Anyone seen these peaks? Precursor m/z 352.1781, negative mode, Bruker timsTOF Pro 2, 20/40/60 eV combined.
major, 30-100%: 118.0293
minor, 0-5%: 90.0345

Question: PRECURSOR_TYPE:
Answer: [M-H]-
Question: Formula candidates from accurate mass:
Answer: C19H23N5O2 (+0.6 ppm), C13H29Cl2N7 (-2.2 ppm), C17H22F3N5 (+7.5 ppm); 33 CHNOPSFCl formulas within 10 ppm
Question: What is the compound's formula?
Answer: C19H23N5O2
Question: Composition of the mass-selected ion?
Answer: C19H22N5O2-
Question: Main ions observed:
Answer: 118.0293 C7H4NO-
Question: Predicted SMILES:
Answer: COC1CC(c2nc(C3CC3)n[nH]2)N(CCOc2ccc(C#N)cc2)C1
Question: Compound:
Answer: 4-{2-[(2S,4R)-2-(3-cyclopropyl-1H-1,2,4-triazol-5-yl)-4-methoxypyrrolidin-1-yl]ethoxy}benzonitrile
